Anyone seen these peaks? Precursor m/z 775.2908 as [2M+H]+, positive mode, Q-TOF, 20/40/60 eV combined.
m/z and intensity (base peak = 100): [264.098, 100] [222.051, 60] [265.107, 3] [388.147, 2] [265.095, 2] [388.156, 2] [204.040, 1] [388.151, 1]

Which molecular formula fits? C19H21N3O6. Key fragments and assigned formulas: 264.098 C12H14N3O4+, 222.051 C9H8N3O4+. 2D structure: COc1cc(C2C(C(=O)OC(C)C)=C(C)Nc3[nH]c(=O)[nH]c(=O)c32)ccc1O.
